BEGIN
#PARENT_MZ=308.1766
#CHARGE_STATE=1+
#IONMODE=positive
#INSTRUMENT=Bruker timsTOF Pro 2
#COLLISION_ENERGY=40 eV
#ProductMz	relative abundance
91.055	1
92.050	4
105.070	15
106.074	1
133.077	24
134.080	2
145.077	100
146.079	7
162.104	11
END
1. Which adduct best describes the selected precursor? [M+H]+
2. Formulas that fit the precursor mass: C19H21N3O (+2.8 ppm), C11H25N5O3S (+4.9 ppm), C15H27ClFNO2 (-6.9 ppm); 16 CHNOPSFCl formulas within 10 ppm
3. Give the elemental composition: C19H21N3O
4. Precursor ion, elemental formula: C19H22N3O+
5. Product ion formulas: 162.104 C9H12N3+, 145.077 C9H9N2+, 133.077 C8H9N2+, 105.070 C8H9+, 92.050 C6H6N+
6. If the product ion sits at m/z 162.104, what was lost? C10H10O
7. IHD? 11
8. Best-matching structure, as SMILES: CC(CC(=O)NCCc1nc2ccccc2[nH]1)c1ccccc1
